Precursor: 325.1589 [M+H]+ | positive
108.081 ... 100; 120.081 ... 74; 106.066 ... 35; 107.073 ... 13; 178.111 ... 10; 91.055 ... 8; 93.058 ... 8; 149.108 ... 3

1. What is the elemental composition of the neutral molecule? C16H24N2O3S
2. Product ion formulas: 120.081 C8H10N+, 108.081 C7H10N+, 106.066 C7H8N+
3. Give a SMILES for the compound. CNCC(=O)Nc1cccc(CS(=O)(=O)C2CCCCC2)c1
4. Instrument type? Bruker timsTOF Pro 2
5. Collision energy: 40 eV
6. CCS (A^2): 173.7
